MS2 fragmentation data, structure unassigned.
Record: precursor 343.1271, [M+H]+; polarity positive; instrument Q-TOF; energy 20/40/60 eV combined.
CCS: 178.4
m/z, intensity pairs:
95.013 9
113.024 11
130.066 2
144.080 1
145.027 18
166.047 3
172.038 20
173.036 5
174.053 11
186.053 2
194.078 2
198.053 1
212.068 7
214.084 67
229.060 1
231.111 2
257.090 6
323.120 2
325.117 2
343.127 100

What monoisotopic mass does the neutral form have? 342.1191. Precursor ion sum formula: C16H18F3N2O3+. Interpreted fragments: 214.084 C11H11F3N+, 174.053 C8H7F3N+, 172.038 C8H5F3N+, 145.027 C7H4F3+, 113.024 C5H5O3+. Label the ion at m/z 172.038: C8H5F3N+. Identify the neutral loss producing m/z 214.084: C5H7NO3. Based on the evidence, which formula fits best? C16H17F3N2O3. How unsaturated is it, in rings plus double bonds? 8. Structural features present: carboxylic acid; amide; aniline nitrogen; benzene ring; pyrrolidine; trifluoromethyl. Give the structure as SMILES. O=C(O)C1(C(=O)NC2CCN(c3ccc(C(F)(F)F)cc3)C2)CC1. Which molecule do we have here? 1-({1-[4-(trifluoromethyl)phenyl]pyrrolidin-3-yl}carbamoyl)cyclopropane-1-carboxylic acid.
